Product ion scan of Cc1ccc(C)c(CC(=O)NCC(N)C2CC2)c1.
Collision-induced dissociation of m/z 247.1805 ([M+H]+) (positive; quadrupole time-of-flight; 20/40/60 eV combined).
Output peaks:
67.0545 | 10
77.0386 | 6
84.0812 | 53
91.0546 | 27
104.0631 | 8
117.0707 | 7
119.0866 | 100
230.1547 | 50
CCS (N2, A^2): 163.8
